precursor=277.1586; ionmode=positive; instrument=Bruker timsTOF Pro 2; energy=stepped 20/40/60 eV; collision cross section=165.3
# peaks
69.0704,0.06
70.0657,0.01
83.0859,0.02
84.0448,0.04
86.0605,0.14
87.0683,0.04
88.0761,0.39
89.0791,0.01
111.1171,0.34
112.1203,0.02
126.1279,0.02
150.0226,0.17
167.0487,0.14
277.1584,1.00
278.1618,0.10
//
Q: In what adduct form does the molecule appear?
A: [M+H]+
Q: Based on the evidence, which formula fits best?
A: C12H24N2O3S
Q: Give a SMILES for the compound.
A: O=S(=O)(NCCC1CCCCC1)N1CCOCC1
Q: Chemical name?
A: N-(2-cyclohexylethyl)morpholine-4-sulfonamide
